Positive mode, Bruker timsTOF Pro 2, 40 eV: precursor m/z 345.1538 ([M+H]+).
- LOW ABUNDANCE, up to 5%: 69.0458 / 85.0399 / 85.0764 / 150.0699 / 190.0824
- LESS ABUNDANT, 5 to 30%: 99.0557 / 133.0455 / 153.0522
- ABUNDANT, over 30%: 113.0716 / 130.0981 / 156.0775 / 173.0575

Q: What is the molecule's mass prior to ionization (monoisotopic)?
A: 344.1460
Q: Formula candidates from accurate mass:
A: C15H19F3N4O2 (+1.5 ppm), C10H20ClF3N8 (+4.0 ppm), C10H20N10O2S (-7.6 ppm); 65 CHNOPSFCl formulas within 10 ppm
Q: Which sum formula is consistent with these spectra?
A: C15H19F3N4O2
Q: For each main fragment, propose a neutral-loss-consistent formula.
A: 156.0775 C6H10N3O2+; 130.0981 C5H12N3O+; 113.0716 C5H9N2O+
Q: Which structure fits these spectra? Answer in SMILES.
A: c1cc(CCNC(=O)N2CC(NC(=O)NC)C2)ccc1C(F)(F)F
